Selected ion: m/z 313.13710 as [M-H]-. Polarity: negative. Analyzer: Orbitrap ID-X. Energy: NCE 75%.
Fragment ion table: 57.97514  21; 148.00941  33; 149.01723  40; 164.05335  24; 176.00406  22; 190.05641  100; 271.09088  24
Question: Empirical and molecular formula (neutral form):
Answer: C18H22N2OS
Question: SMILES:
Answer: CC1CCc2c(sc(NC(=O)C3CC4CCC3C4)c2C#N)C1
